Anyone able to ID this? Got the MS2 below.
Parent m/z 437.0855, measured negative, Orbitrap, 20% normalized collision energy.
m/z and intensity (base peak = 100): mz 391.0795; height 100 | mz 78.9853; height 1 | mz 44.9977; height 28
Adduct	[M+HCOO]-
Neutral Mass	392.0864
Precursor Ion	C19H21N2O6S2-
Fragments	391.0795 C18H19N2O4S2-
Neutral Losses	CH2O2 (formic acid from the adduct) to 391.0795
Formula	C18H20N2O4S2
Rdbe	10
Groups	amide, sulfone, benzene ring, piperidine, thiophene
Smiles	O=C(NC1CCN(C(=O)c2cc(S(C)(=O)=O)cs2)CC1)c1ccccc1
